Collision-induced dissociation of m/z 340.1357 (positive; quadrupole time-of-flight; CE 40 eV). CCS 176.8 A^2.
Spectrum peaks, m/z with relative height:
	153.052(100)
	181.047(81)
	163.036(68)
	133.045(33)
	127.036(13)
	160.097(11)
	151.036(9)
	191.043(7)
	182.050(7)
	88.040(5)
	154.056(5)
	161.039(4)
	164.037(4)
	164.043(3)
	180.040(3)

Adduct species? [M+H]+. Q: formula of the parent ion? C17H20F2NO4+. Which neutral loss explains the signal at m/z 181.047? C7H13NO3. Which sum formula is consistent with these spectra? C17H19F2NO4. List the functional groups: carboxylic acid, amide, benzene ring, aryl fluoride. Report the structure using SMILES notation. O=C(O)CN(C(=O)C1CC1c1ccc(F)c(F)c1)C1CCOCC1. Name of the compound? 2-{1-[2-(3,4-difluorophenyl)cyclopropyl]-N-(oxan-4-yl)formamido}acetic acid.
